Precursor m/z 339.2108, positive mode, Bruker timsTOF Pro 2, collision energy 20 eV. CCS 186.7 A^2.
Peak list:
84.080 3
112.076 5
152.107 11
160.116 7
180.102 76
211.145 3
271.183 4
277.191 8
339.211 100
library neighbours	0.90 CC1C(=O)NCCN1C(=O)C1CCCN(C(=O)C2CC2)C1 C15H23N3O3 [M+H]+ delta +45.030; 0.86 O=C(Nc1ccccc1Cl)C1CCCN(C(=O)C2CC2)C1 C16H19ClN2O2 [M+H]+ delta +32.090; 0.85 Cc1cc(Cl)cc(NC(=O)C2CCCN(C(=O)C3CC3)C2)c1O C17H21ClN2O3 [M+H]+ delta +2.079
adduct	[M+H]+
candidate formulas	C16H24F2N6 (+1.4 ppm), C18H30N2O2S (+2.1 ppm), C18H27FN2O3 (+8.7 ppm), C17H29F3O3 (-9.9 ppm); 30 CHNOPSFCl formulas within 10 ppm
formula	C18H30N2O2S
fragments	277.191 C16H25N2O2+; 271.183 C14H27N2OS+; 180.102 C10H14NO2+; 160.116 C8H18NS+; 152.107 C9H14NO+; 112.076 C6H10NO+; 84.080 C5H10N+
diagnostic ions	84.080 = tetrahydropyridinium (piperidine type)
smiles	N(C)(C(=O)C1CCCN(C(=O)C2CC2)C1)C1CCC(SCC)C1
